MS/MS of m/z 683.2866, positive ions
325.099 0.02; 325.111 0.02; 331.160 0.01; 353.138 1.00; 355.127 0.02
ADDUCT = [2M+Na]+
FORMULA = C17H19FN4O2
FRAGMENTS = 353.138 C17H19FN4NaO2+
INSTRUMENT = Bruker timsTOF Pro 2
COLLISION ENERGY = stepped 20/40/60 eV
CCS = 253.1
